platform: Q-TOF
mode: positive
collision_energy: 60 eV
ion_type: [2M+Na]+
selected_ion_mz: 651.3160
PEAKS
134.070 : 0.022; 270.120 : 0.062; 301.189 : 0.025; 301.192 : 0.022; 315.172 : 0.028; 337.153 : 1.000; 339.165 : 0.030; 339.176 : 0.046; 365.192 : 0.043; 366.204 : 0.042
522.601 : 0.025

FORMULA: C18H22N2O3
PRECURSOR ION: C36H44N4NaO6+
FRAGMENTS: 337.153 C18H22N2NaO3+
GROUPS: amide; methoxy; benzene ring
SMILES: COc1cccc2c1N(C(=O)c1oc(C(C)C)nc1C)CCC2
